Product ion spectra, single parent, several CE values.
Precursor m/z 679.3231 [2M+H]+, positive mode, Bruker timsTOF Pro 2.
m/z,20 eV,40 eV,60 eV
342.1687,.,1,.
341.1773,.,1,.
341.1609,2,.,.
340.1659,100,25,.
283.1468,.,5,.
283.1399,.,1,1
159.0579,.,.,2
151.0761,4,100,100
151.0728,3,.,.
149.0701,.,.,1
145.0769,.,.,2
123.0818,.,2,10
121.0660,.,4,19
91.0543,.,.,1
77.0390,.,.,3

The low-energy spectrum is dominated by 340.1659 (C19H22N3O3+), the high-energy spectrum by 151.0761 (C9H11O2+).
{"fragments": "340.1659 C19H22N3O3+, 151.0761 C9H11O2+, 123.0818 C8H11O+, 121.0660 C8H9O+", "formula": "C19H21N3O3", "smiles": "Cc1nc(C(=O)N(C)Cc2cc(OC)ccc2OC)c2ccccn12"}
